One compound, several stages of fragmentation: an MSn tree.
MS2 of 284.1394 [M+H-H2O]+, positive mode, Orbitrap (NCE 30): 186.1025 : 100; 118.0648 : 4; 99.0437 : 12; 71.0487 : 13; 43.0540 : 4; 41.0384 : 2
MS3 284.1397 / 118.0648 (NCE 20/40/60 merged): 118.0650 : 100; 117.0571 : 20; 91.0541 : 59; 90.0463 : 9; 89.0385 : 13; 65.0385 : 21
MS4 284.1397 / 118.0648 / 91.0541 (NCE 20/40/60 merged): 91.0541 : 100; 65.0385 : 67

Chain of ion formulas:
C16H18N3O2+, minus C8H10N2O2 gives C8H8N+, minus CHN gives C7H7+
1. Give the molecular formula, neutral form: C16H19N3O3
2. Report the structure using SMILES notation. O=C(NCC(O)c1ccc(-n2cccn2)cc1)C1CCOC1
